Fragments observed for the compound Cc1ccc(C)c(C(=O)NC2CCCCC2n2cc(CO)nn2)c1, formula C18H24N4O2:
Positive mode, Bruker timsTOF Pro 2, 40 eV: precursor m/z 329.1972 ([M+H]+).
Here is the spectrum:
(133.065,100) "C9H9O+"
(105.070,28) "C8H9+"
(107.086,27) "C8H11+"
(150.092,21) "C9H12NO+"
(81.070,13) "C6H9+"
(230.154,8) "C15H20NO+"
(79.054,5) "C6H7+"
(91.054,3) "C7H7+"
(77.039,2) "C6H5+"
